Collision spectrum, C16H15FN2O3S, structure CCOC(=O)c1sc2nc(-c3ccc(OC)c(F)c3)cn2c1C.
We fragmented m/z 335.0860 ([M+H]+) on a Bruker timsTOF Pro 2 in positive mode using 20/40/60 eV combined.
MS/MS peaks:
219.038|7 <C11H8FN2S+>
220.046|11
248.042|8 <C12H9FN2OS+>
263.029|10 <C12H8FN2O2S+>
264.037|48 <C12H9FN2O2S+>
292.032|60 <C13H9FN2O3S+>
307.055|87 <C14H12FN2O3S+>
335.087|100 <C16H16FN2O3S+>
CCS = 179.2
